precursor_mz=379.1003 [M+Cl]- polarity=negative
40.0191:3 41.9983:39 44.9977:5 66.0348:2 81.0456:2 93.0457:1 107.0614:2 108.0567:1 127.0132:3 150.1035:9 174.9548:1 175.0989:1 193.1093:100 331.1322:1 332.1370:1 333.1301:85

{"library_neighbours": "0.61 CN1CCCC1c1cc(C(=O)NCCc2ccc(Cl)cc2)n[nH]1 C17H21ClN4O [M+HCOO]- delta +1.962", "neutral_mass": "344.1307", "candidate_formulas": "C17H20N4O2S (+0.6 ppm), C11H26Cl2N6S (-2.2 ppm), C14H18F6N2O (-4.2 ppm); 33 CHNOPSFCl formulas within 5 ppm", "formula": "C17H20N4O2S", "fragments": "41.9983 CNO-, 40.0191 C2H2N-", "smiles": "CSCCNC(=O)c1cc(-c2ccco2)nc2c1cnn2C(C)C", "instrument": "Orbitrap ID-X, MSn scans merged into one pseudo-MS2", "collision_energy": "merged NCE 15/20/40/60"}
